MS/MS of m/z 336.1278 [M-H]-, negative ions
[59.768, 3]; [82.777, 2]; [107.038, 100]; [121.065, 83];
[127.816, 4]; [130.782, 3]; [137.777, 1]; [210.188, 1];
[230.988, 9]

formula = C17H23NO4S
groups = amide; sulfone; benzene ring
smiles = CCCOc1ccccc1NC(=O)C1CC12CCS(=O)(=O)CC2
name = 6,6-dioxo-N-(2-propoxyphenyl)-6lambda6-thiaspiro[2.5]octane-1-carboxamide
instrument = Bruker timsTOF Pro 2
collision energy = 40 eV
ccs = 198.5
